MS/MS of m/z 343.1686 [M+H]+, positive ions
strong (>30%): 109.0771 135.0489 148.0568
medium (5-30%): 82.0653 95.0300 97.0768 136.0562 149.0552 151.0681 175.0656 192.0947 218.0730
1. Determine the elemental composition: C17H19FN6O
2. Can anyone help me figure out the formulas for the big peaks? 218.0730 C11H9FN3O+, 97.0768 C5H9N2+, 95.0300 C6H4F+
3. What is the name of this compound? 3-[1-(3-fluorophenyl)-5-methyl-1H-pyrazol-3-yl]-1-[2-(1-methyl-1H-pyrazol-5-yl)ethyl]urea
4. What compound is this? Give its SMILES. Cc1cc(NC(=O)NCCc2ccnn2C)nn1-c1cccc(F)c1
5. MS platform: Bruker timsTOF Pro 2
6. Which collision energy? 60 eV
7. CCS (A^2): 182.9
